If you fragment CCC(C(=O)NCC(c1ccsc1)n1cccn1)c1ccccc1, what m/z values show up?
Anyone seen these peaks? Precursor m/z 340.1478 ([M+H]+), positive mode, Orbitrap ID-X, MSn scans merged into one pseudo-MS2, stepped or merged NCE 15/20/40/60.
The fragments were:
[65.038|17 67.042|2 82.065|3 91.054|100 93.057|7 97.011|7 99.026|6 119.085|47 126.037|53 272.110|87 340.147|4]
